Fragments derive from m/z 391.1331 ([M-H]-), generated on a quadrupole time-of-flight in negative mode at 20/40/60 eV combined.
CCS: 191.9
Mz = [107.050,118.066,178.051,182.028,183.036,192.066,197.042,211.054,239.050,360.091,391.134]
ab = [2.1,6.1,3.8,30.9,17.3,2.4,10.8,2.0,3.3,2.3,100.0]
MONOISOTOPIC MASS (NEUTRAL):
392.1406
What's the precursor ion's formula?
C19H23N2O5S-
Give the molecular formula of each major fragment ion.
239.050 C10H11N2O3S-, 183.036 C8H9NO2S-, 182.028 C8H8NO2S-
Fragment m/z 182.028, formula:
C8H8NO2S-
What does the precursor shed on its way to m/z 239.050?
C9H12O2
Which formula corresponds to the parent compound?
C19H24N2O5S
Unsaturation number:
9
Key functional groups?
amide, methoxy, sulfonamide, benzene ring
What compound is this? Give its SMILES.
COc1cccc(C(OC)C(=O)N(C)C(C)c2cccc(S(N)(=O)=O)c2)c1
